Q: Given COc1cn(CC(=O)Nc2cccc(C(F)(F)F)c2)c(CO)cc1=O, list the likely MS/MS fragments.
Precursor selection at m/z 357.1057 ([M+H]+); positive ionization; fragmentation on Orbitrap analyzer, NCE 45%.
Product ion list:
138.055 100 C7H8NO2+
152.070 8 C8H10NO2+
154.049 8
156.065 46 C7H10NO3+
168.065 12 C8H10NO3+
174.053 34 C8H7F3N+
196.060 29 C9H10NO4+
357.106 42 C16H16F3N2O4+
